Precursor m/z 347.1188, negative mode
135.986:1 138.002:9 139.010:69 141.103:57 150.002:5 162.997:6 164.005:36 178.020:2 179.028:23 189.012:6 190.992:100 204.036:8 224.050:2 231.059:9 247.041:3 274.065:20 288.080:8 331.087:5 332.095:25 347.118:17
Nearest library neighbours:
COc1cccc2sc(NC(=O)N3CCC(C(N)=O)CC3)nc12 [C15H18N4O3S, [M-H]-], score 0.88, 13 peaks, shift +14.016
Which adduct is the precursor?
[M-H]-
Formulas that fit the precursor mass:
C17H26Cl2O3 (+0.5 ppm), C16H20N4O3S (+1.3 ppm), C14H22F2N4S2 (+2.0 ppm), C13H21F5N2OS (-9.8 ppm); 86 CHNOPSFCl formulas within 10 ppm
Formula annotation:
C16H20N4O3S
Looking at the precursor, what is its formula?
C16H19N4O3S-
SMILES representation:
COc1cccc2sc(NC(=O)N3CCC(CC(N)=O)CC3)nc12
Identify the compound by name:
4-(carbamoylmethyl)-N-(4-methoxy-1,3-benzothiazol-2-yl)piperidine-1-carboxamide
MS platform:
Bruker timsTOF Pro 2
Collision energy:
40 eV
CCS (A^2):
185.0
